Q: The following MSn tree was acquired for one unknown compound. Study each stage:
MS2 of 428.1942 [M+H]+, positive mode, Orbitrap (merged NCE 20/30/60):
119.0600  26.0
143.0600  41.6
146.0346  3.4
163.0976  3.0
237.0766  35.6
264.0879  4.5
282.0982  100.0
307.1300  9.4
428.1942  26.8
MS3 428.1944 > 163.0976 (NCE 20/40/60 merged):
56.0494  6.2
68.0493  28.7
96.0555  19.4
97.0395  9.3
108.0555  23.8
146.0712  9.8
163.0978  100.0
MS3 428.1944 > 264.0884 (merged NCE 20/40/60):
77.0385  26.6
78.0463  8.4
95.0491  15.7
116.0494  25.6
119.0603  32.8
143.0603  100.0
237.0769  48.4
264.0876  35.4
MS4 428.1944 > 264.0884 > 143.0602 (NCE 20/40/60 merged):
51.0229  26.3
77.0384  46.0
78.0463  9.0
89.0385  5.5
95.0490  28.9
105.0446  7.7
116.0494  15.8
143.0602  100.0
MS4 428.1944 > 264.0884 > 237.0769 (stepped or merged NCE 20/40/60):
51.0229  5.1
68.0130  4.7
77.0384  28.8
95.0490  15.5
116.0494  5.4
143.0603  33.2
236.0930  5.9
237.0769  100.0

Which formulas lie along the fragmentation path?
C22H22N9O+ -(C14H11N5O)-> C8H11N4+
C22H22N9O+ -(C8H12N4)-> C14H10N5O+ -(CHN)-> C13H9N4O+
- Formula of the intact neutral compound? C22H21N9O
- Identify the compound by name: N-PHENYL-6-{4-[4-(PYRIMIDIN-2-YL)PIPERAZINE-1-CARBONYL]-1H-IMIDAZOL-1-YL}PYRIMIDIN-4-AMINE
- Structure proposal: O=C(c1cn(-c2cc(Nc3ccccc3)ncn2)cn1)N1CCN(c2ncccn2)CC1
